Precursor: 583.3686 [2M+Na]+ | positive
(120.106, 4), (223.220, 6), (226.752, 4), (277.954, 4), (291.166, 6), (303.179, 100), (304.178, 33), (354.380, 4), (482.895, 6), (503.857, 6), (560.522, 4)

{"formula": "C14H24N4O2", "instrument": "Bruker timsTOF Pro 2", "collision_energy": "60 eV", "ccs": "249.8"}
